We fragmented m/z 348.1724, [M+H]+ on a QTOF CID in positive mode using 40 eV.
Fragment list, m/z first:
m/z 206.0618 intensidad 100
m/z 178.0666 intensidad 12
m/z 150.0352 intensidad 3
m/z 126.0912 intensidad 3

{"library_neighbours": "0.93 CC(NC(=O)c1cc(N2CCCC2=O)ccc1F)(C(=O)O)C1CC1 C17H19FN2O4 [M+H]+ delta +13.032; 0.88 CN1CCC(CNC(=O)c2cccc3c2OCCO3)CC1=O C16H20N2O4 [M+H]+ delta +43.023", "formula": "C18H22FN3O3", "fragments": "206.0618 C11H9FNO2+; 178.0666 C10H9FNO+; 150.0352 C8H5FNO+", "groups": "amide; lactam; tertiary amine; benzene ring; morpholine; pyrrolidine; aryl fluoride", "smiles": "CN1CCOC2CN(C(=O)c3cc(N4CCCC4=O)ccc3F)CC21", "name": "1-{3-[(4aS,7aR)-4-methyl-octahydropyrrolo[3,4-b][1,4]oxazine-6-carbonyl]-4-fluorophenyl}pyrrolidin-2-one"}
